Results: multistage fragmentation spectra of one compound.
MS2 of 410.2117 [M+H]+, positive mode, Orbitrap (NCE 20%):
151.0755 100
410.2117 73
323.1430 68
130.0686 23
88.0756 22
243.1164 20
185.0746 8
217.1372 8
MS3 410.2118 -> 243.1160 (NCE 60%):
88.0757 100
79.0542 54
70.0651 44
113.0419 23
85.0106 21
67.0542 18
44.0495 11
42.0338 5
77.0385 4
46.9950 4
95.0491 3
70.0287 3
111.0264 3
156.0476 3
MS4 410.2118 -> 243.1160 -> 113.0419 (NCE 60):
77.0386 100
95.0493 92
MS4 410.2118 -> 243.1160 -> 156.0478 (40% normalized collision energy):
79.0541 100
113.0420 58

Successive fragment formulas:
C20H32N3O4S+ -(C9H13NO2)-> C11H19N2O2S+ -(C5H10N2O2)-> C6H9S+
C20H32N3O4S+ -(C9H13NO2)-> C11H19N2O2S+ -(C4H9NO)-> C7H10NOS+
1. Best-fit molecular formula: C20H31N3O4S
2. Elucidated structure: COc1ccc(CNC(=O)NCC2(N3CCOCC3)CCSCC2)cc1OC
